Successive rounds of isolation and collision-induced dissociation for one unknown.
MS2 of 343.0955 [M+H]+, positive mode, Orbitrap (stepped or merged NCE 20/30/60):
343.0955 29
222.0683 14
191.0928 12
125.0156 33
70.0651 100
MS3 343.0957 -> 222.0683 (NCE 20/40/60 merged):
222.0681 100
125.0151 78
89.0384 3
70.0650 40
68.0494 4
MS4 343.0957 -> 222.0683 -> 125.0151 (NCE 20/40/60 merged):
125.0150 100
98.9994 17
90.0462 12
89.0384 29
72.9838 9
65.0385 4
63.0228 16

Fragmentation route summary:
C17H16ClN4O2+ -(C5H3N3O)-> C12H13ClNO+ -(C5H7NO)-> C7H6Cl+
1. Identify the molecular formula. C17H15ClN4O2
2. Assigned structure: N#Cc1nccnc1OC1CCN(C(=O)Cc2ccc(Cl)cc2)C1
